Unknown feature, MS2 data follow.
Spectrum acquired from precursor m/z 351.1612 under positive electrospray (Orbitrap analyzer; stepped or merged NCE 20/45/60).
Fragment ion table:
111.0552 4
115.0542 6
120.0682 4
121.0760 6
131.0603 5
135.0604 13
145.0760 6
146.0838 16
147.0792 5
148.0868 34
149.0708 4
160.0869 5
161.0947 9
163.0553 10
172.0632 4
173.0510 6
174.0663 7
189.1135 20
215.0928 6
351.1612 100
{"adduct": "[M+H]+", "formula": "C20H19FN4O", "smiles": "c1c(C)nn(-c2ccc(NC(=O)C3CC3c3ccc(F)cc3)cn2)c1C"}
